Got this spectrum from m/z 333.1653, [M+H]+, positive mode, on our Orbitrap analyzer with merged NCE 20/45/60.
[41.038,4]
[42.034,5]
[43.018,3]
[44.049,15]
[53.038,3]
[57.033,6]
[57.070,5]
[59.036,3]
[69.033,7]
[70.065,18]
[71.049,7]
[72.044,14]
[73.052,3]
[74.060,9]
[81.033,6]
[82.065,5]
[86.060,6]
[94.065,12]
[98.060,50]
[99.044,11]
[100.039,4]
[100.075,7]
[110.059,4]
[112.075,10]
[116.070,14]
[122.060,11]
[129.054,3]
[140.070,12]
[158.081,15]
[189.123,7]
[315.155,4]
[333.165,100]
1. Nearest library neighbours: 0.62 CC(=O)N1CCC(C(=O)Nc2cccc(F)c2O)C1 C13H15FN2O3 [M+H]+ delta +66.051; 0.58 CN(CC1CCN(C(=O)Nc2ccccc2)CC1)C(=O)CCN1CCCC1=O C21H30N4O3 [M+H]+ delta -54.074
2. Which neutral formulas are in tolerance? C14H24N2O7 (-1.0 ppm), C15H28N2O2S2 (-3.6 ppm), C14H27ClF2O4 (+4.3 ppm), C11H24N8S2 (+4.5 ppm), C26H20 (+4.6 ppm); 24 CHNOPSFCl formulas within 5 ppm
3. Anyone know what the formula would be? C14H24N2O7
4. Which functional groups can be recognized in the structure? ketone, alcohol, secondary amine
5. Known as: Spectinomycin
6. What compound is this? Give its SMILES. CNC1C(O)C(NC)C2OC3(O)C(=O)CC(C)OC3OC2C1O
